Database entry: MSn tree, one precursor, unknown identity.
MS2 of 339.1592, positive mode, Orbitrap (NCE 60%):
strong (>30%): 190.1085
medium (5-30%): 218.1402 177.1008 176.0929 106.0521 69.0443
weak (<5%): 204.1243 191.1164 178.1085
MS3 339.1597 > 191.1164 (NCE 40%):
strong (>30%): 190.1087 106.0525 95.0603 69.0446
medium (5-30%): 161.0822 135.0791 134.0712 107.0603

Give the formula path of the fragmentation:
C14H23N6O2S+ -(C5H10NO2S)-> C9H13N5+
Name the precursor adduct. [M+H]+. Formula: C14H22N6O2S. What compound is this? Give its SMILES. CCS(=O)(=O)N1CCN(c2nnc(-c3cccn3C)n2C)CC1.
